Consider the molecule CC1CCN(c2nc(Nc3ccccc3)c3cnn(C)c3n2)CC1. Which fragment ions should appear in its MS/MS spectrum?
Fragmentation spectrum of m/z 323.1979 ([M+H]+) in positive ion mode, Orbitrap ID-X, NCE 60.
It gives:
above 30% of base peak: [224.093, 253.119]
5-30%: [279.135, 55.054, 199.098, 323.198, 321.182, 241.119]
